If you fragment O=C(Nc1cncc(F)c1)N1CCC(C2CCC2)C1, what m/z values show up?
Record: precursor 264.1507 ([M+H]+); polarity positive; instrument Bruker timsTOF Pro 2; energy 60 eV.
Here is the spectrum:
LARGE	139.031
MEDIUM	84.025 96.025 119.025
SMALL	76.019 91.030 111.036
Ion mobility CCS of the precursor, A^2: 168.5
